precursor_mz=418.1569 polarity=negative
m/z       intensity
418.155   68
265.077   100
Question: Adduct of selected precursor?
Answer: [M-H]-
Question: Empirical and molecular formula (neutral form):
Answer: C24H22FN3O3
Question: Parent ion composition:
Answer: C24H21FN3O3-
Question: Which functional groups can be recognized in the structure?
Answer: amide; methoxy; benzene ring; pyridine; imidazole; aryl fluoride
Question: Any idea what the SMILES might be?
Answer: COc1ccc(OC)c(NC(=O)CCc2c(-c3ccc(F)cc3)nc3ccccn23)c1
Question: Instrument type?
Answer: Orbitrap ID-X
Question: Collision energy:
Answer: NCE 20%
